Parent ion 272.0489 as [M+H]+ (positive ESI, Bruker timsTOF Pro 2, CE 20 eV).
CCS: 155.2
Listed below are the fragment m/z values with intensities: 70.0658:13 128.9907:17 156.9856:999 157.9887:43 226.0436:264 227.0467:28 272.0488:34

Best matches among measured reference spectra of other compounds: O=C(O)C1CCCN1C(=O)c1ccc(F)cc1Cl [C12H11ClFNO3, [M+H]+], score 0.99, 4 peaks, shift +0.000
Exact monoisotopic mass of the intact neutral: 271.0411
Molecular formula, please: C12H11ClFNO3
Q: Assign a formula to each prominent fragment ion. 226.0436 C11H10ClFNO+; 156.9856 C7H3ClFO+
SMILES: O=C(O)C1CCCN1C(=O)c1ccc(F)c(Cl)c1
Compound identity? (2R)-1-(3-chloro-4-fluorobenzoyl)pyrrolidine-2-carboxylic acid
